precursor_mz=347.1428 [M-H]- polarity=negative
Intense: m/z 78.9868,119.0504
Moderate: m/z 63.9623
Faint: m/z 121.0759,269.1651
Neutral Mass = 348.1508
Formula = C18H24N2O3S
Smiles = c1cc(O)ccc1CCC(C)Nc1ccc(C)c(NS(C)(=O)=O)c1
Instrument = Bruker timsTOF Pro 2
Collision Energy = 60 eV
Ccs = 179.4
